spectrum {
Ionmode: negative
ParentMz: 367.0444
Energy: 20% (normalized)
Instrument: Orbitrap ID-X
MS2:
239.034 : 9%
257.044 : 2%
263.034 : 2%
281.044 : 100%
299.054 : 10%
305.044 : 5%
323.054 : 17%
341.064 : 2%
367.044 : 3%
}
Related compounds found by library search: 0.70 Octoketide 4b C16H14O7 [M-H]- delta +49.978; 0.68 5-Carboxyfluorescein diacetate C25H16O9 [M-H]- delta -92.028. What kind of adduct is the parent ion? [M-H]-. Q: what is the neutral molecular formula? C19H12O8. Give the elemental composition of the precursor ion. C19H11O8-. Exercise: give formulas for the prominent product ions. 323.054 C18H11O6-; 299.054 C16H11O6-; 281.044 C16H9O5-. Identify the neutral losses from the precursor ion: CO2 (carbon dioxide) to 323.054. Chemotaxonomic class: Benzenoids > Anthracenes > Anthracenecarboxylic acids and derivatives. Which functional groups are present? carboxylic acid, ester, ketone, benzene ring. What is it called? Diacerein. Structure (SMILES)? CC(=O)Oc1cccc2c1C(=O)c1c(OC(C)=O)cc(C(=O)O)cc1C2=O.
